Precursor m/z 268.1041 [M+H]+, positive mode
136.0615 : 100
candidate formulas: C10H13N5O4 (+0.3 ppm), C10H19ClFN3S (-1.5 ppm), C12H20Cl2FN (+4.3 ppm), C11H9N9 (-4.7 ppm); 7 CHNOPSFCl formulas within 5 ppm
formula: C10H13N5O4
class: Nucleosides, nucleotides, and analogues > Purine nucleosides
np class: Carbohydrates; Nucleosides; Purine nucleos(t)ides
smiles: Nc1ncnc2c1ncn2C1OC(CO)C(O)C1O
reported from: Crocus sativus, Ophiocordyceps sinensis, Panax ginseng, Isatis tinctoria and others
instrument: Orbitrap ID-X
collision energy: NCE 30%
